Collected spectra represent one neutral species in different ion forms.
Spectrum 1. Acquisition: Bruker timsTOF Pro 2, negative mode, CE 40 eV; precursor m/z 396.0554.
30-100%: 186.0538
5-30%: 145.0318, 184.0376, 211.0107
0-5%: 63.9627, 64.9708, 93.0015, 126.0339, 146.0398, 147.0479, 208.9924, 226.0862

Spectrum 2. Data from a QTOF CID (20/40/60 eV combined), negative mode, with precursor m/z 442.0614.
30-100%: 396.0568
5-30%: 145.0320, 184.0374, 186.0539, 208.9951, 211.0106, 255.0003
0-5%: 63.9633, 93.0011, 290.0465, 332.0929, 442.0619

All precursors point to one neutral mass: 397.0627 from 396.0554 as [M-H]-, 397.0632 from 442.0614 as [M+HCOO]-.
FORMULA: C15H18F3NO4S2
FRAGMENTS: from the [M+HCOO]- precursor, 396.0568 C15H17F3NO4S2-; 211.0106 C6H11O4S2-; 208.9951 C6H9O4S2-; 186.0539 C9H7F3N-; 184.0374 C9H5F3N-
NAME: 3-({[4-(trifluoromethyl)-2,3-dihydro-1H-indol-1-yl]sulfonyl}methyl)-1lambda6-thiane-1,1-dione
SMILES: O=S1(=O)CCCC(CS(=O)(=O)N2CCc3c2cccc3C(F)(F)F)C1
